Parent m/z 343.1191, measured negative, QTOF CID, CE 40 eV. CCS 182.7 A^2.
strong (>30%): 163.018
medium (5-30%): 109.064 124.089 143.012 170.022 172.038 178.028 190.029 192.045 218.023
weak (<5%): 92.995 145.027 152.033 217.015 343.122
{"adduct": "[M-H]-", "neutral_mass": "344.1260", "precursor_ion": "C15H15F4N4O-", "fragments": "218.023 C9H4F4NO-; 192.045 C8H6F4N-; 190.029 C8H4F4N-; 178.028 C7H4F4N-; 172.038 C8H5F3N-; 170.022 C8H3F3N-; 163.018 C7H3F4-; 143.012 C7H2F3-", "formula": "C15H16F4N4O", "rdbe": "8", "groups": "amide, aniline nitrogen, benzene ring, pyrazole, trifluoromethyl, aryl fluoride", "smiles": "N(C(=O)CNc1ccc(F)c(C(F)(F)F)c1)c1c(C)nn(C)c1C"}
